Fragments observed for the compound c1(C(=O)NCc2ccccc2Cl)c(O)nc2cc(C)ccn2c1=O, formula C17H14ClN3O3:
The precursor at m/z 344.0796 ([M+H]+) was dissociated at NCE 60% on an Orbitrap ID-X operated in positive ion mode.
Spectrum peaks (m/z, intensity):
│ m/z │ height [%] │ label │
│ 135.0549 │ 100 │ C7H7N2O+ │
│ 110.0596 │ 22 │  │
│ 203.0450 │ 20 │ C10H7N2O3+ │
│ 221.0557 │ 9 │  │
